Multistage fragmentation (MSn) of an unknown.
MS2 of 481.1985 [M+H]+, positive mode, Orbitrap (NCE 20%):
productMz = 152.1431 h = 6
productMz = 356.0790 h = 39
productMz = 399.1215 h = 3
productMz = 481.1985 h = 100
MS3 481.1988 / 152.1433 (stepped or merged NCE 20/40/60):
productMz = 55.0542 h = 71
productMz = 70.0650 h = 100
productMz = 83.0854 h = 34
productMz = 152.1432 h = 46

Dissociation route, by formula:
C26H30ClN4O3+, minus C16H12ClN3O3 gives C10H18N+
FORMULA: C26H29ClN4O3
SMILES: COC(=O)c1ccc2c(=O)n(-c3ccc(Cl)cc3)c(N3CCN(C4CCCCC4)CC3)nc2c1
NAME: methyl 3-(4-chlorophenyl)-2-(4-cyclohexylpiperazin-1-yl)-4-oxo-3,4-dihydroquinazoline-7-carboxylate
